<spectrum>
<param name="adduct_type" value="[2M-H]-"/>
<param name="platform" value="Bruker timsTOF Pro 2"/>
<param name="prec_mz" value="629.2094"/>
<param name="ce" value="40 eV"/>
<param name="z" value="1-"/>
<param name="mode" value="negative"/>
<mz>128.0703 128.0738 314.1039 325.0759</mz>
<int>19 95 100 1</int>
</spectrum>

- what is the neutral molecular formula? C15H16F3NO3
- Which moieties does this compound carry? carboxylic acid; amide; benzene ring; piperidine; trifluoromethyl
- Deduced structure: O=C(O)C1CCN(C(=O)Cc2ccc(C(F)(F)F)cc2)CC1
